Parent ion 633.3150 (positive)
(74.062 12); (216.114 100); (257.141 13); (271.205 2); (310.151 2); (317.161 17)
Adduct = [2M+H]+
Neutral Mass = 316.1535
Formula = C16H20N4O3
Groups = amide; methoxy; primary amine; benzene ring; pyrimidine
Smiles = c1(NC(=O)C(N)COC)cccc(-c2nc(CC)cc(=O)[nH]2)c1
Instrument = Bruker timsTOF Pro 2
Collision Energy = 60 eV
Ccs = 289.7
